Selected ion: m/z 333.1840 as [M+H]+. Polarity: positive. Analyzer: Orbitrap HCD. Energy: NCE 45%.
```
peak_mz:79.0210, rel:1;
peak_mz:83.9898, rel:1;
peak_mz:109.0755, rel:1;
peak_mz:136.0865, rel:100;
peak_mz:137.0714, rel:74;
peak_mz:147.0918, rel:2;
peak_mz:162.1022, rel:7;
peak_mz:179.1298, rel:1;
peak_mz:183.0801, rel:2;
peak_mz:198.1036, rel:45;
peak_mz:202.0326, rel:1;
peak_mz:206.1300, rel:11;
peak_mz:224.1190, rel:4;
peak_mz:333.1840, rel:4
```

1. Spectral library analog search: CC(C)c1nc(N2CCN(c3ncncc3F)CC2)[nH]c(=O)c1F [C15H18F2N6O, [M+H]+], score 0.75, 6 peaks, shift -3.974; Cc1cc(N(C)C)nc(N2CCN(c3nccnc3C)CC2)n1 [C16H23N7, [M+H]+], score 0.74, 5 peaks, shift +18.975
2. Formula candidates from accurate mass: C13H22F2N6O2 (-1.5 ppm), C16H21FN6O (+1.9 ppm), C15H25F5O2 (-2.3 ppm), C12H26F2N2O6 (+2.5 ppm), C16H29FN2S2 (+3.3 ppm); 17 CHNOPSFCl formulas within 5 ppm
3. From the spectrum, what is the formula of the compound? C16H21FN6O
4. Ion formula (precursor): C16H22FN6O+
5. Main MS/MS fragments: 224.1190 C11H15FN3O+, 198.1036 C9H13FN3O+, 162.1022 C9H12N3+, 137.0714 C7H9N2O+, 136.0865 C7H10N3+
6. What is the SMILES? Cc1ccnc(N2CCN(c3nc(C(C)C)c(F)c(=O)[nH]3)CC2)n1
